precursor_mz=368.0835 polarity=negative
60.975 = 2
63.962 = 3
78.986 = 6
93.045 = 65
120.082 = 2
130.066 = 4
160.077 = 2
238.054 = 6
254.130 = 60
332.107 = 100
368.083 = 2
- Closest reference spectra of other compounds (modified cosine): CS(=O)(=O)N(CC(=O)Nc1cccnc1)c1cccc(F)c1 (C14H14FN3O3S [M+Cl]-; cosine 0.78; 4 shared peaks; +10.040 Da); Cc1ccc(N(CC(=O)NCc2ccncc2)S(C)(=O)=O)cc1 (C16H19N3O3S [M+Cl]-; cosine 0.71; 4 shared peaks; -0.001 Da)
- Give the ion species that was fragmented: [M+Cl]-
- Which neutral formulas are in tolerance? C14H21F2N3S2 (-1.2 ppm), C16H19N3O3S (-1.8 ppm), C11H19F4N3O2S (+2.1 ppm); 35 CHNOPSFCl formulas within 5 ppm
- Top-ranked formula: C16H19N3O3S
- Determine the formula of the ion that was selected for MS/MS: C16H19ClN3O3S-
- Annotate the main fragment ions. 332.107 C16H18N3O3S-, 254.130 C15H16N3O-, 238.054 C11H12NO3S-, 93.045 C5H5N2-, 78.986 CH3O2S-
- Neutral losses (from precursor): ClH (hydrogen chloride) to 332.107
- Enter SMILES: Cc1ccc(C)c(N(CC(=O)Nc2cccnc2)S(C)(=O)=O)c1
- Instrument: Orbitrap ID-X
- Energy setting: NCE 15/20/60 merged
